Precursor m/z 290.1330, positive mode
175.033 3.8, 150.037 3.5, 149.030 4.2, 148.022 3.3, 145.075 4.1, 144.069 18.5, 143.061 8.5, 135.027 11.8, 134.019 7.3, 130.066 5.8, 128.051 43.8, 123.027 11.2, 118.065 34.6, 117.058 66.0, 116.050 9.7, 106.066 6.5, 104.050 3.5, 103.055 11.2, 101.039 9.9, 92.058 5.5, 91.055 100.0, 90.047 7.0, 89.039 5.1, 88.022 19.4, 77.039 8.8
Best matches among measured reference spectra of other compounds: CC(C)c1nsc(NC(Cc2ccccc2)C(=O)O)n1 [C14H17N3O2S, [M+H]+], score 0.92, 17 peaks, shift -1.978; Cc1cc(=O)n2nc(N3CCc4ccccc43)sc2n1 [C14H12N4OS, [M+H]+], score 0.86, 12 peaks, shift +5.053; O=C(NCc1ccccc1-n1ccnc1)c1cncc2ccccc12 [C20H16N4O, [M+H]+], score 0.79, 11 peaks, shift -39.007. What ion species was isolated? [M+H]+. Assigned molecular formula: C15H19N3OS. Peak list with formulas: 128.051 C9H6N+, 117.058 C8H7N+, 91.055 C7H7+. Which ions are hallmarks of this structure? 91.055 = benzyl/tropylium, 77.039 = phenyl. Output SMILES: CCc1nsc(N2CC(c3ccccc3)OCC2C)n1. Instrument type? Bruker timsTOF Pro 2. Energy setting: 60 eV. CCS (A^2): 159.4.
